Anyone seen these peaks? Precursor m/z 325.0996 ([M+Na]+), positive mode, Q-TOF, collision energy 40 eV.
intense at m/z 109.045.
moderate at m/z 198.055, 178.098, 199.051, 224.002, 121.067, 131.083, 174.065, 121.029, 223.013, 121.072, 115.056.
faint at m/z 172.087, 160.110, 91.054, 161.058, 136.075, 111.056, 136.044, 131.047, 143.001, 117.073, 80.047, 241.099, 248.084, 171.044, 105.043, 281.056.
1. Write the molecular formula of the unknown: C13H19FN2O3S
2. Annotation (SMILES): N(C(C)(C)C(=O)N(C)C)S(=O)(=O)Cc1ccc(F)cc1
3. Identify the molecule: 2-[(4-fluorophenyl)methanesulfonamido]-N,N,2-trimethylpropanamide
